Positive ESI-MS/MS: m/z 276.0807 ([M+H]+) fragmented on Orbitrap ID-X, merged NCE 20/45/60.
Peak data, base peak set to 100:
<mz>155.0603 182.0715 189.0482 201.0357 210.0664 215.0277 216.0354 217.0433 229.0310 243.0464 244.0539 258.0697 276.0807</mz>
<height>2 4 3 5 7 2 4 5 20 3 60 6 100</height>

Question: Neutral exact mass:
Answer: 275.0728
Question: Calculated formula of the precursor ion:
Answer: C13H14N3O2S+
Question: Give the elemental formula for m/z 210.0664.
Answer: C12H8N3O+
Question: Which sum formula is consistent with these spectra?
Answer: C13H13N3O2S
Question: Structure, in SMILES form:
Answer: COc1cc(-c2ccccn2)nc(C=NO)c1SC
Question: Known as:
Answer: Collismycin A
Question: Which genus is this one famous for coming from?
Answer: Streptomyces
